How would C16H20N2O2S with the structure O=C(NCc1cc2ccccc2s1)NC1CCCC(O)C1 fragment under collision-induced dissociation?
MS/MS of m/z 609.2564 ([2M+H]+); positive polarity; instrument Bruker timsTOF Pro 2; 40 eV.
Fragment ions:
{[81.0718, 4]|[98.0964, 4]|[116.1080, 89]|[147.0266, 24]|[153.1029, 9]|[171.1142, 8]|[287.1212, 43]|[305.1321, 100]}
